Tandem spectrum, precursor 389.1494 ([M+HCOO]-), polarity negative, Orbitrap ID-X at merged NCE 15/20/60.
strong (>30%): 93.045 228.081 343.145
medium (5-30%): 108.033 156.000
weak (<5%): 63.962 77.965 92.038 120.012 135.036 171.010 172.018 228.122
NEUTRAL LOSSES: CH2O2 (formic acid from the adduct) to 343.145
FORMULA: C14H24N4O4S
SMILES: CC(C)(C)NS(=O)(=O)c1ccc(NC(=O)NC(CC)CO)nc1
